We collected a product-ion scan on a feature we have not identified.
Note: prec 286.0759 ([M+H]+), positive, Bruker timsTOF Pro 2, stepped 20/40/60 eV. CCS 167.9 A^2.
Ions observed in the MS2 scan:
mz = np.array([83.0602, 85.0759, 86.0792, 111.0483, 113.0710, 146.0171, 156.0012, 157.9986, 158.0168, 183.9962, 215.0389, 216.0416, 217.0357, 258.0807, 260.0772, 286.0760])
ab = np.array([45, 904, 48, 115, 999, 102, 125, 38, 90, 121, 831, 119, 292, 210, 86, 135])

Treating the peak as [M+H]+ leaves a neutral of 286.0759 - 1.0073 = 285.0686 Da.
We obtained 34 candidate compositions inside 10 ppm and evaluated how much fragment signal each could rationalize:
C12H13ClFN3O2 +2.1 ppm, 86%
C11H13FN3O3P +2.7 ppm, 86%
C10H9F2N5O3 +4.5 ppm, 86%
While C12H13ClFN3O2 and C10H9F2N5O3 explain an equal share of the peaks, the assignment goes to C12H13ClFN3O2 (+2.1 ppm, RDBE 7).
Diagnostic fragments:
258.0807 C11H14ClFN3O+, loss of carbon monoxide (CO)
215.0389 C9H9ClFN2O+, loss of C3H5NO
183.9962 C8H4ClFNO+, loss of C4H10N2O
158.0168 C7H6ClFN+, loss of C5H8N2O2
156.0012 C7H4ClFN+, loss of C5H10N2O2
146.0171 C6H6ClFN+, loss of C6H8N2O2
113.0710 C5H9N2O+, loss of C7H5ClFNO
111.0483 C6H6FN+, loss of C6H8ClN2O2
85.0759 C4H9N2+, loss of C8H5ClFNO2
The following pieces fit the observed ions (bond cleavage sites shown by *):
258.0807 *CNC(CN(*)C)C(=O)Nc1ccc(F)c(Cl)c1
183.9962 *C(*)C(=O)Nc1ccc(F)c(Cl)c1
146.0171 *Nc1ccc(F)c(Cl)c1
113.0710 *C1CN(C)C(=O)CN1
We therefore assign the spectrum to CN1CC(C(=O)Nc2ccc(F)c(Cl)c2)NCC1=O, a compound of formula C12H13ClFN3O2.
Note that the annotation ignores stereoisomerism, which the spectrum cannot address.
